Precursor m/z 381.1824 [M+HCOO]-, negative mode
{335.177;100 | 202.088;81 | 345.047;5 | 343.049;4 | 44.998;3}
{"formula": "C21H24N2O2", "precursor_ion": "C22H25N2O4-", "fragments": "335.177 C21H23N2O2-; 202.088 C12H12NO2-", "smiles": "c1cc(C)cc(C)c1N1CC(C(=O)Nc2ccc(C)cc2C)CC1=O", "instrument": "Orbitrap ID-X", "collision_energy": "20% (normalized)"}
